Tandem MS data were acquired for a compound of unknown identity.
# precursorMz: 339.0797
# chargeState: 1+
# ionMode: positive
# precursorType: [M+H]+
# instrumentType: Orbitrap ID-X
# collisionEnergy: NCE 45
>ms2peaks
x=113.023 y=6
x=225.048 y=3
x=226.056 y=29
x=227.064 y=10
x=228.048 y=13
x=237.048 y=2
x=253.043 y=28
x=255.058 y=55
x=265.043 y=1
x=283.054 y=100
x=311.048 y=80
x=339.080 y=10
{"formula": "C18H14N2O3S", "smiles": "O=C(Nc1ccc(-c2nc3ccccc3s2)cc1)C1=COCCO1"}
